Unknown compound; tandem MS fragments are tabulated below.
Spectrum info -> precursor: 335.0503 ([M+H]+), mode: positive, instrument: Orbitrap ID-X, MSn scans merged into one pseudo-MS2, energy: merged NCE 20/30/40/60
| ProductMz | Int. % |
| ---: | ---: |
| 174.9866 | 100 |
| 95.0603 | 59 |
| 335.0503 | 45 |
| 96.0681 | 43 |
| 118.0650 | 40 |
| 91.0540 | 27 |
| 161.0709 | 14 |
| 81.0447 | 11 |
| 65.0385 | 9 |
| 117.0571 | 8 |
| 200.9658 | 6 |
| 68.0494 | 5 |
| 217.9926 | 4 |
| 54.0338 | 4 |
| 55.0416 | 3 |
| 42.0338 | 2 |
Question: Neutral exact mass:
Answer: 334.0429
Question: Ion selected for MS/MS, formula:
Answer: C14H16BrN4O+
Question: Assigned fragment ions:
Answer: 200.9658 C6H6BrN2O+; 174.9866 C5H8BrN2+; 161.0709 C9H9N2O+; 118.0650 C8H8N+; 117.0571 C8H7N+; 96.0681 C5H8N2+; 95.0603 C5H7N2+; 91.0540 C7H7+
Question: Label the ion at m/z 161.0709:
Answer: C9H9N2O+
Question: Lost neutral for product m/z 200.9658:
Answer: C8H10N2
Question: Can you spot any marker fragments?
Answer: 91.0540 = benzyl/tropylium
Question: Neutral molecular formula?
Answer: C14H15BrN4O
Question: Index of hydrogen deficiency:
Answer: 9
Question: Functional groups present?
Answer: amide, benzene ring, pyrazole, aryl bromide
Question: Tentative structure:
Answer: Cc1ccccc1C=NNC(=O)c1c(Br)c(C)nn1C
